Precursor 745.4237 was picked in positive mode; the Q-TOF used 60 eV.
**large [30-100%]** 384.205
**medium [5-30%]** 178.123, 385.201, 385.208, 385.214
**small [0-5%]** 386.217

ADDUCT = [2M+Na]+
FORMULA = C20H28FN3O2
SMILES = COCC1(C2CCC2)CN(C(=O)NC2CCN(c3ccc(F)cc3)C2)C1
